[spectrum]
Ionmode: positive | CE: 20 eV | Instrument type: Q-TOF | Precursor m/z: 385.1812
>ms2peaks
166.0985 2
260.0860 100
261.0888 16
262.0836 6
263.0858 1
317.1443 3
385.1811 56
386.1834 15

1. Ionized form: [M+H]+
2. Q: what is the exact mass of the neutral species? 384.1732
3. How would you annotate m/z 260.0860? C13H14N3OS+
4. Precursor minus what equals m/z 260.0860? C6H11N3
5. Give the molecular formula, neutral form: C19H24N6OS
6. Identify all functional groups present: amide, thioether, benzene ring, pyrazole
7. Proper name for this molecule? 2-{[4-(2,5-dimethylphenyl)-5-methyl-4H-1,2,4-triazol-3-yl]sulfanyl}-N-[3-(1H-pyrazol-1-yl)propyl]acetamide
8. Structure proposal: Cc1ccc(C)c(-n2c(C)nnc2SCC(=O)NCCCn2cccn2)c1
